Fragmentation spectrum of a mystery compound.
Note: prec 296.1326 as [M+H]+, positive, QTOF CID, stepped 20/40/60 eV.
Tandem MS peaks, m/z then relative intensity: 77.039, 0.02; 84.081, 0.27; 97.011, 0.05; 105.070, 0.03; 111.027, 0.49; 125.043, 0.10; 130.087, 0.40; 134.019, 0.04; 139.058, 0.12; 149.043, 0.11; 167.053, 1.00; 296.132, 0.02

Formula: C15H21NO3S
Smiles: Cc1ccc(CCCC(=O)N2CCCCC2C(=O)O)s1
